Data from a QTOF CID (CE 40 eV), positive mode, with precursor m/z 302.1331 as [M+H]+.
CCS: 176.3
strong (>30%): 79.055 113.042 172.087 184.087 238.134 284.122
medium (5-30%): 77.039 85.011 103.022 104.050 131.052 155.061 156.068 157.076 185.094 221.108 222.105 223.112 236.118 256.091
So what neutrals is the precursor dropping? H2O (water) to 284.122. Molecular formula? C16H19N3OS. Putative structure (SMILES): N(CC1(O)CCSCC1)c1ccnc(-c2ccccc2)n1.
